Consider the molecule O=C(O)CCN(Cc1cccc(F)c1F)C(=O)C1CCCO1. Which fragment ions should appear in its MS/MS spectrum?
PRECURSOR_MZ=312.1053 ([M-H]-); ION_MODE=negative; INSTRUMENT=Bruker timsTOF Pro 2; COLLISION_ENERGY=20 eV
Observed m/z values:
Tall (30-100%): m/z 149.028, 240.084
Medium (5-30%): m/z 190.067, 220.078, 312.105
Collision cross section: 172.1
